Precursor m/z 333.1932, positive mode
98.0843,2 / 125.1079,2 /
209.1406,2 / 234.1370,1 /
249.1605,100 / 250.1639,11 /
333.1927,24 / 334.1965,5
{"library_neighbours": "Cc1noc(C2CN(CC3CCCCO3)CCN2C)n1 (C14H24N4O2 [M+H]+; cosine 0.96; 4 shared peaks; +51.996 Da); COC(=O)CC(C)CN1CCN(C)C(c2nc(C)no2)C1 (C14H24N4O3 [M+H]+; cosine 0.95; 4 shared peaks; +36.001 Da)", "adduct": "[M+H]+", "candidate_formulas": "C14H25FN4O4 (-0.2 ppm), C16H29ClN2O3 (-2.2 ppm), C17H24N4O3 (+3.3 ppm), C14H28ClF3N2O (+5.1 ppm), C14H25F5N2O (-8.4 ppm); 25 CHNOPSFCl formulas within 10 ppm", "formula": "C17H24N4O3", "groups": "methoxy, tertiary amine, benzene ring, piperazine", "smiles": "COc1ccccc1OCCN1CCN(C)C(c2nc(C)no2)C1", "instrument": "Bruker timsTOF Pro 2", "collision_energy": "20 eV", "ccs": "178.1"}
